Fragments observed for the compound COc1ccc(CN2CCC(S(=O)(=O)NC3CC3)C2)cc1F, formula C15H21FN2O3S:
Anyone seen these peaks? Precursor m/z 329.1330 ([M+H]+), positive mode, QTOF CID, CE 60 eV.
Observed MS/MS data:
> 77.0386/38 <C6H5+>
> 83.0290/2 <C5H4F+>
> 91.0544/6 <C7H7+>
> 95.0294/3 <C6H4F+>
> 96.0370/19 <C6H5F+>
> 105.0337/20 <C7H5O+>
> 109.0450/10 <C7H6F+>
> 124.0322/9 <C7H5FO+>
> 139.0559/100 <C8H8FO+>
CCS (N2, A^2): 174.8
